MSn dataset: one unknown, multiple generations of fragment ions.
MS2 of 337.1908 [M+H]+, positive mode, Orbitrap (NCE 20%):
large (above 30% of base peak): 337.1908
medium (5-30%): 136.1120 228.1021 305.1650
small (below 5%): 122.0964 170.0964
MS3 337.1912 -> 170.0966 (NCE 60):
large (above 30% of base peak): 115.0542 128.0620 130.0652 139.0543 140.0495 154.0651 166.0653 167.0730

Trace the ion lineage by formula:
C21H25N2O2+ -(C9H13NO2)-> C12H12N+
formula	C21H24N2O2
class	Plumeran-type alkaloids
smiles	CCC12C=CCN3CCC4(C(=C(C(=O)OC)C1)Nc1ccccc14)C32
name	Tabersonine
